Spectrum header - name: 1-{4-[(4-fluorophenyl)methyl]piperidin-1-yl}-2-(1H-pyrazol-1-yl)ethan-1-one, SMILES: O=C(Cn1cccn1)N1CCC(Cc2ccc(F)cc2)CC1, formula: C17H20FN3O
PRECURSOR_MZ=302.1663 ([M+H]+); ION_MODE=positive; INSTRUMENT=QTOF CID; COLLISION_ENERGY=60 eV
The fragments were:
# peak_mz,Height
109.0457,100
81.0461,46
83.0301,10
135.0610,10
96.0816,7
82.0657,6
115.0551,5
133.0451,4
146.0532,4
123.0611,4
147.0608,3
149.0765,3
148.0688,3
134.0521,3
103.0546,3
